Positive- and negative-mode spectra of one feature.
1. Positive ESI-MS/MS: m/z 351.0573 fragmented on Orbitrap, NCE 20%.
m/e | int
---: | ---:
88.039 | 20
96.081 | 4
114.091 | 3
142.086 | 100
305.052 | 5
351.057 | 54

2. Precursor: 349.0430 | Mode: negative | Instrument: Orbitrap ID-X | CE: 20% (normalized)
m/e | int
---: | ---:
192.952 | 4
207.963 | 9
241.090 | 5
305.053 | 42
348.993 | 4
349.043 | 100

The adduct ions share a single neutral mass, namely 350.0500 from 351.0573 as [M+H]+, 350.0503 from 349.0430 as [M-H]-.
FORMULA: C13H16ClFN2O4S
FRAGMENTS: from the [M-H]- precursor, 305.053 C12H15ClFN2O2S-
SMILES: O=C(O)CN1CCC(NS(=O)(=O)c2cc(F)cc(Cl)c2)CC1
NAME: 2-[4-(3-chloro-5-fluorobenzenesulfonamido)piperidin-1-yl]acetic acid
